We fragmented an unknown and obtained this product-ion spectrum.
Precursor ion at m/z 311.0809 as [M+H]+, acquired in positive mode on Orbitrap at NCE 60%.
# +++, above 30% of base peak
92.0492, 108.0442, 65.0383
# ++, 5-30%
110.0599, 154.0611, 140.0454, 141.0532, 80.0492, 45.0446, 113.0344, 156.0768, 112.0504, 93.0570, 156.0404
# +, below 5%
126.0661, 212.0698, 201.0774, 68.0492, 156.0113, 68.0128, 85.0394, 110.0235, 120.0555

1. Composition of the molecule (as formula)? C12H14N4O4S
2. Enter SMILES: COc1ncnc(NS(=O)(=O)c2ccc(N)cc2)c1OC
3. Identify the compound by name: Sulfadoxine
